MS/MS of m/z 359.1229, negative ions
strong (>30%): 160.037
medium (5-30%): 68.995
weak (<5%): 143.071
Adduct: [M-H]-
Formula: C16H19F3N2O4
Precursor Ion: C16H18F3N2O4-
Smiles: Cc1nc(C(F)(F)F)ccc1C(=O)NCC(C(=O)O)C1CCOCC1
Instrument: Bruker timsTOF Pro 2
Collision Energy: 60 eV
Ccs: 184.4
